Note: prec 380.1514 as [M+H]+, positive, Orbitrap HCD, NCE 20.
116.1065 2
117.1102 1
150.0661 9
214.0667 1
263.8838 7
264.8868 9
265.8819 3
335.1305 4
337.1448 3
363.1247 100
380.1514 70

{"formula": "C20H18FN5O2", "precursor_ion": "C20H19FN5O2+", "fragments": "363.1247 C20H16FN4O2+; 335.1305 C19H16FN4O+; 150.0661 C7H8N3O+", "class": "Pyridines and derivatives / Phenylpyridines", "smiles": "COc1cccc(-c2cc(F)ccc2C2Cc3nc(N)nc(C)c3C(=O)N2)n1", "name": "NVP-HSP990"}
